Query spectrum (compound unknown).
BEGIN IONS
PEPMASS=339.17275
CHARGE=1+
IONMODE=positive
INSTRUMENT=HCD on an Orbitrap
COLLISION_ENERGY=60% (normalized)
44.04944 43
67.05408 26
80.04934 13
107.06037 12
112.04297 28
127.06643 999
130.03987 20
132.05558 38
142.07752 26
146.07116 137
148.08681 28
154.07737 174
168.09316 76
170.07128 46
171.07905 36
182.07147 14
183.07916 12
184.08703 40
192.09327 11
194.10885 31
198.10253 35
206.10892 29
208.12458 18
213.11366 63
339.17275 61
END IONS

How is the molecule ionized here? [M+H]+
Chemical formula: C18H19FN6
Functional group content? aniline nitrogen, nitrile, pyridine, pyrrolidine, pyrimidine, aryl fluoride
Tentative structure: CCc1ncnc(N2CC3CN(c4ccc(C#N)nc4)CC3C2)c1F
